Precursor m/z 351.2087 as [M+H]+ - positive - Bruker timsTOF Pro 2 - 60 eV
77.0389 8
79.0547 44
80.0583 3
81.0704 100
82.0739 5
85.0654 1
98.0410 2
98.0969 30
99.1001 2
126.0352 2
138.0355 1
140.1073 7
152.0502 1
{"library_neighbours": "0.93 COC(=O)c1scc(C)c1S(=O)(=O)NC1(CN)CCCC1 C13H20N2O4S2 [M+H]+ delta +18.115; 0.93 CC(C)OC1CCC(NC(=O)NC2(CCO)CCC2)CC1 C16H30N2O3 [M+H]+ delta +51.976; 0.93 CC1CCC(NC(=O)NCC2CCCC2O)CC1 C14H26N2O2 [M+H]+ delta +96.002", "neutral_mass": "350.2006", "formula": "C19H27FN2O3", "fragments": "140.1073 C8H14NO+, 98.0969 C6H12N+, 81.0704 C6H9+, 79.0547 C6H7+, 77.0389 C6H5+", "smiles": "CC(=O)NC1CCC(Nc2cc(F)ccc2OCC2CCCO2)CC1", "name": "N-[4-({5-fluoro-2-[(oxolan-2-yl)methoxy]phenyl}amino)cyclohexyl]acetamide"}
